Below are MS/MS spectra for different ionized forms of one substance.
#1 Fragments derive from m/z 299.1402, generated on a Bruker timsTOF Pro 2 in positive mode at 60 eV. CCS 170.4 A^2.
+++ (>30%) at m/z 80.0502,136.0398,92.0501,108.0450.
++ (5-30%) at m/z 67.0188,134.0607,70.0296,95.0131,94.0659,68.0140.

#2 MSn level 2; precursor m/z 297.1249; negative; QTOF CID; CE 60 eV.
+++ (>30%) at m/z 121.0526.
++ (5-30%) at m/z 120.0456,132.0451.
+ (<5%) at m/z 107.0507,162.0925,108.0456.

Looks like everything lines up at 316.1435 from 299.1402 as [M+H-H2O]+; 316.1427 from 297.1249 as [M-H-H2O]- neutral.
From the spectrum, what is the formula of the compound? C17H20N2O4. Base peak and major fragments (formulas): from the [M+H-H2O]+ precursor, 136.0398 C7H6NO2+, 108.0450 C6H6NO+, 92.0501 C6H6N+, 80.0502 C5H6N+, 67.0188 C4H3O+. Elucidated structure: CC(C)Oc1cncc(C(=O)N2CCOC(c3ccco3)C2)c1.
